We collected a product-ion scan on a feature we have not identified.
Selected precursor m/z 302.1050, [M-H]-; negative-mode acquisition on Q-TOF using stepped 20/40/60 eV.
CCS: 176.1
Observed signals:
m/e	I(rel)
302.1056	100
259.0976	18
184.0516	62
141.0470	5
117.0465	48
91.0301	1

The [M-H]- assignment implies a neutral mass of 302.1050 + 1.0073 = 303.1123 Da.
The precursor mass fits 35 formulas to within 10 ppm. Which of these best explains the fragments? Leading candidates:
C17H13N5O +0.9 ppm, 100%
C14H14FN5O2 -2.9 ppm, 86%
C9H17N7O3S +3.0 ppm, 96%
C15H18N3O2P -4.6 ppm, 86%
C12H13F4N5 +5.2 ppm, 86%
Of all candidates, C17H13N5O explains the product ions best (+0.9 ppm, RDBE 14).
The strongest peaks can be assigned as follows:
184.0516 C10H6N3O-, loss of C7H6N2
141.0470 C9H5N2-, loss of C8H7N3O
117.0465 C7H5N2-, loss of C10H7N3O
Pieces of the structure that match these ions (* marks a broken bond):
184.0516 *C(=O)Nc1ccc(-c2ncc[nH]2)cc1
141.0470 *c1ccc(-c2ncc[nH]2)cc1
117.0465 *c1ccc2nccn2c1
Structure: c1cc(NC(=O)c2ccc3nccn3c2)ccc1-c1ncc[nH]1 (C17H13N5O).
